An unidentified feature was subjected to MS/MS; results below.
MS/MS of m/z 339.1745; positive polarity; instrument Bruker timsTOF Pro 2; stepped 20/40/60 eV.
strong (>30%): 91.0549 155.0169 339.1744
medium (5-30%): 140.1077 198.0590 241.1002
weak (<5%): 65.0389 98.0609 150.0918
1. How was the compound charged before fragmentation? [M+H]+
2. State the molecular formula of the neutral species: C17H26N2O3S
3. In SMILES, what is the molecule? CN(C)S(=O)(=O)c1cccc(CN2CCOC3CCCCC32)c1
4. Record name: N,N-dimethyl-3-[(octahydro-2H-1,4-benzoxazin-4-yl)methyl]benzene-1-sulfonamide
